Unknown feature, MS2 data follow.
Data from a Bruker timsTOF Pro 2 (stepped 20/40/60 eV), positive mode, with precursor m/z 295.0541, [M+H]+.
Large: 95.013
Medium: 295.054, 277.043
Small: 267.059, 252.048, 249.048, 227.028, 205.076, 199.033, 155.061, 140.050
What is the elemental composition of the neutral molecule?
C16H10N2O2S
Annotated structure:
N#Cc1cc(-c2ccccc2)sc1NC(=O)c1ccco1
Name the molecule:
N-(3-cyano-5-phenylthiophen-2-yl)furan-2-carboxamide
